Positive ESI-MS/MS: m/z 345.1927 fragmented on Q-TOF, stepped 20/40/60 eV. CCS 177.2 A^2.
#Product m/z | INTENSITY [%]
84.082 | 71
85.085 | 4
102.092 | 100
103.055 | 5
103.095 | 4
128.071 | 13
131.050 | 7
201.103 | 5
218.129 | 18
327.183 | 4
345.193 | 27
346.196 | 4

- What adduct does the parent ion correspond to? [M+H]+
- Monoisotopic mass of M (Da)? 344.1848
- Which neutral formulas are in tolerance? C12H30Cl2N6O (-1.1 ppm), C18H24N4O3 (+1.7 ppm), C16H26F2N4S (+2.3 ppm); 43 CHNOPSFCl formulas within 10 ppm
- Top-ranked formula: C18H24N4O3
- Deduced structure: CCc1noc(-c2ccc(CCNC(=O)N3CCCC(O)C3)cc2)n1
